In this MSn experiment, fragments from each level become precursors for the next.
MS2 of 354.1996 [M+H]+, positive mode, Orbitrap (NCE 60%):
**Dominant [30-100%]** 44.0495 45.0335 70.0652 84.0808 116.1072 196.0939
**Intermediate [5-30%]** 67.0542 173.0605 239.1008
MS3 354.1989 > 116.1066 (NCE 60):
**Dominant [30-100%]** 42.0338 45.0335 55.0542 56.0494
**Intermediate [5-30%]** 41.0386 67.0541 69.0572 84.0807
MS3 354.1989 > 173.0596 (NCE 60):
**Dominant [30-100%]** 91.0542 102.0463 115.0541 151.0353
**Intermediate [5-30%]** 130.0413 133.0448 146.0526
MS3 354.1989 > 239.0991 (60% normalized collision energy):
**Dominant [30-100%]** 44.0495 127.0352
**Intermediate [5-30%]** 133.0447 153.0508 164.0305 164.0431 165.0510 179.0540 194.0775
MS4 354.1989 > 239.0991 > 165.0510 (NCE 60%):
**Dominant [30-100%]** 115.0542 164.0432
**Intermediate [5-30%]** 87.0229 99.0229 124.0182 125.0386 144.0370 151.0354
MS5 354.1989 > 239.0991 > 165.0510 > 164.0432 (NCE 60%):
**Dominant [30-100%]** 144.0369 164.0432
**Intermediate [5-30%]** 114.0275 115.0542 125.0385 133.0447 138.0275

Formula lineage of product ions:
C18H26F2N3O2+ -(C12H12F2N2O)-> C6H14NO+
C18H26F2N3O2+ -(C6H13NO)-> C12H13F2N2O+ -(C2H6N2O)-> C10H7F2+ -(H)-> C10H6F2+
1. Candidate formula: C18H25F2N3O2
2. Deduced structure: N(C(=O)N1CCC(COC)C1)C1CCN(C)C1c1ccc(F)c(F)c1
3. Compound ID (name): N-[2-(3,4-difluorophenyl)-1-methylpyrrolidin-3-yl]-3-(methoxymethyl)pyrrolidine-1-carboxamide
